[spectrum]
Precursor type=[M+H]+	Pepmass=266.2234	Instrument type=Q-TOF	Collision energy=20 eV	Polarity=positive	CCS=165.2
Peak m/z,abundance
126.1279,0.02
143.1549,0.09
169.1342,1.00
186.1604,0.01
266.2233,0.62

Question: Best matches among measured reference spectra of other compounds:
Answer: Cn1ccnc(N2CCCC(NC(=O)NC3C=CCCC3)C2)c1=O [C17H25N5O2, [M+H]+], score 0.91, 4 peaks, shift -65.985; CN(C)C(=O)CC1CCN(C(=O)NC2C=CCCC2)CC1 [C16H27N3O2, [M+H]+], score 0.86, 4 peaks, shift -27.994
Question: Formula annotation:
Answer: C15H27N3O
Question: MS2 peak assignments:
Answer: 169.1342 C9H17N2O+; 143.1549 C8H19N2+
Question: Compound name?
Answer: 1-(cyclohex-2-en-1-yl)-3-[(1-ethylpiperidin-3-yl)methyl]urea
Question: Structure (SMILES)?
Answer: CCN1CCCC(CNC(=O)NC2C=CCCC2)C1
